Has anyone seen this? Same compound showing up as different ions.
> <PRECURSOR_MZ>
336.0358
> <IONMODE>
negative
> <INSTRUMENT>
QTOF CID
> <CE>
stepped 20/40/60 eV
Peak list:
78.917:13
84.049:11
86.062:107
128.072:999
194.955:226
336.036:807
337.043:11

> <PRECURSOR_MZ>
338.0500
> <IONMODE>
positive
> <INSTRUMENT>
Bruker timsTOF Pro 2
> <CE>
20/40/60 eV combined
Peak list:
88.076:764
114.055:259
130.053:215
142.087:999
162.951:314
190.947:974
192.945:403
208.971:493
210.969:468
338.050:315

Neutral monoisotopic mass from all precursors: 337.0431 from 336.0358 as [M-H]-; 337.0427 from 338.0500 as [M+H]+.
formula	C14H16BrN3O2
fragments	from the [M-H]- precursor, 194.955 C7H4BrN2-; 128.072 C6H10NO2-; 86.062 C4H8NO-
smiles	N#Cc1cc(Br)ccc1NCCC(=O)N1CCOCC1
